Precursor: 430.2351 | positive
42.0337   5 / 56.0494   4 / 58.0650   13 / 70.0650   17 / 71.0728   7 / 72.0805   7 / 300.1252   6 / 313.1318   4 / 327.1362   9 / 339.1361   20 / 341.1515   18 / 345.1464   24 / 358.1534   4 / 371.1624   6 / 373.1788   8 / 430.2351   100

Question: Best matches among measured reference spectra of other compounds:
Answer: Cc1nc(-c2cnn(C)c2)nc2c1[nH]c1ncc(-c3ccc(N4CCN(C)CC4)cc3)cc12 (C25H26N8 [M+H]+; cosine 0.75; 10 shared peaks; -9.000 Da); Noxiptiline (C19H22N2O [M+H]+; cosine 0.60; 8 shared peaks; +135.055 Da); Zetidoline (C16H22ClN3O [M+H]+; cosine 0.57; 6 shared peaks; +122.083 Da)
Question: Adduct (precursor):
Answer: [M+H]+
Question: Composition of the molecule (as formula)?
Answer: C24H27N7O
Question: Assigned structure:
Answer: c1nccc2c(-c3ccnc(Nc4ccc(N5CCN(C)CC5)cc4OC)n3)cn(C)c12
Question: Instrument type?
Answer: Orbitrap ID-X, MSn scans merged into one pseudo-MS2
Question: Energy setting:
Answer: NCE 20/40/45/60 merged
